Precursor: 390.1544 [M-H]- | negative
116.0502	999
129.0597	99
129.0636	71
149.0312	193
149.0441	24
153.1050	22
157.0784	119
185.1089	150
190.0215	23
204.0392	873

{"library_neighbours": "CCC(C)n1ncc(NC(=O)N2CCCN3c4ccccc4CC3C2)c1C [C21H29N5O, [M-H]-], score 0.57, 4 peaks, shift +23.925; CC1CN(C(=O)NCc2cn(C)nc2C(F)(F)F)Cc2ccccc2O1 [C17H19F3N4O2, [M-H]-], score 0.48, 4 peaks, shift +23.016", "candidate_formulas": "C19H20F3N5O (-0.8 ppm), C13H31ClFN5OS2 (-6.6 ppm), C15H27Cl2N7O (-9.6 ppm); 102 CHNOPSFCl formulas within 10 ppm", "formula": "C19H20F3N5O", "fragments": "204.0392 C7H5F3N3O-; 185.1089 C12H13N2-; 116.0502 C8H6N-", "smiles": "Cn1cc(CNC(=O)N2CCCn3c(cc4ccccc43)C2)c(C(F)(F)F)n1", "instrument": "Bruker timsTOF Pro 2", "collision_energy": "40 eV", "ccs": "188.7"}
